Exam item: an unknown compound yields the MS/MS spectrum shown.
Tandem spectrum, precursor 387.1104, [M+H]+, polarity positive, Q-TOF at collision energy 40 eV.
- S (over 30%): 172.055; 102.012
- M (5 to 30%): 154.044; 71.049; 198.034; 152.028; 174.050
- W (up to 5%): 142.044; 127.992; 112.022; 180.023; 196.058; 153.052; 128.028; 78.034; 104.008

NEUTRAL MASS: 386.1024
PRECURSOR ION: C16H18F3N4O2S+
FORMULA: C16H17F3N4O2S
RDBE: 9
GROUPS: urea; benzene ring; trifluoromethyl
SMILES: N(C(=O)NCCc1ccc(C(F)(F)F)cc1)c1nnc(C2CCCO2)s1
NAME: 3-[5-(oxolan-2-yl)-1,3,4-thiadiazol-2-yl]-1-{2-[4-(trifluoromethyl)phenyl]ethyl}urea
